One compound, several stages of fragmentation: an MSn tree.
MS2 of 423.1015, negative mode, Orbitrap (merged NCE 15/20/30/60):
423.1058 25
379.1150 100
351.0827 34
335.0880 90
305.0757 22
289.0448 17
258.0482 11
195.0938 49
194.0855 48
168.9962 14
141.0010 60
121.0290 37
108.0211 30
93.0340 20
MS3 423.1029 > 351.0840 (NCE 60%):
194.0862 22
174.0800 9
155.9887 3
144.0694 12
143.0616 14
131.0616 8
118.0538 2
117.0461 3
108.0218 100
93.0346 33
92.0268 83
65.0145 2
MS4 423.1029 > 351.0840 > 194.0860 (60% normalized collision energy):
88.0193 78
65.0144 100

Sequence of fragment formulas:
C19H20FN2O6S- -(C3H4O2)-> C16H16FN2O4S-
Adduct	[M-H]-
Formula	C19H21FN2O6S
Smiles	CCOc1ccc(S(=O)(=O)Nc2cc(F)cc(N3CCOCC3)c2)cc1C(=O)O
